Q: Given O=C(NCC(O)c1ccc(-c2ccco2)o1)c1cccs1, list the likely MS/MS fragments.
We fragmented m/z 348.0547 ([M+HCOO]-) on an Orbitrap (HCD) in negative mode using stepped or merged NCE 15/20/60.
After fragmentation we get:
intense [> 30 %]: 44.998 168.012 302.048
moderate [5–30 %]: 41.998 79.018 82.996 84.009
faint [≤ 5 %]: 105.034 218.045
